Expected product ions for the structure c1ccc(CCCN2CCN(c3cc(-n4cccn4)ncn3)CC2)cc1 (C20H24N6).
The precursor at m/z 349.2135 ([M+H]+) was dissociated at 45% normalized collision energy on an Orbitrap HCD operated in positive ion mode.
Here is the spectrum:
strong (>30%): 188.093 [C9H10N5+]
medium (5-30%): 162.128 [C11H16N+] 214.109 [C11H12N5+]
weak (<5%): 58.065 [C3H8N+] 84.081 [C5H10N+] 91.054 [C7H7+] 216.125 [C11H14N5+]
